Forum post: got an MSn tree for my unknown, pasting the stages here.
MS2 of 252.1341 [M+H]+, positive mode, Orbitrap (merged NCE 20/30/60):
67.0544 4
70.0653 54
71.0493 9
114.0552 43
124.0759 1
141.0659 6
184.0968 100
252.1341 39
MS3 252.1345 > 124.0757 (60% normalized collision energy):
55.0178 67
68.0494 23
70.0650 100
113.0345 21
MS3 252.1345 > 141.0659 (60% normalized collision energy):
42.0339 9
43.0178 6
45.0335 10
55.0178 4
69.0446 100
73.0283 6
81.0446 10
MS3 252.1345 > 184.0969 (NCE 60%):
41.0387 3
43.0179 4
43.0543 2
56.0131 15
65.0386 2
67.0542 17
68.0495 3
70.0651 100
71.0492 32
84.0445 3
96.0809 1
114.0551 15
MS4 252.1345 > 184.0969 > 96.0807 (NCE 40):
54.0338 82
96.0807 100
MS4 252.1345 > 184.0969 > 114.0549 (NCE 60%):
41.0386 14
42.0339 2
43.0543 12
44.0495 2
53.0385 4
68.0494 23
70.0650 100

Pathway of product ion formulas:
C12H18N3O3+ -(C5H8N2O2)-> C7H10NO+
C12H18N3O3+ -(C3H4N2)-> C9H14NO3+ -(C3H4O3)-> C6H10N+
C12H18N3O3+ -(C3H4N2)-> C9H14NO3+ -(C4H6O)-> C5H8NO2+
Formula: C12H17N3O3. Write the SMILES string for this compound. O=C(O)CC1CCCN1C(=O)CCn1ccnc1.
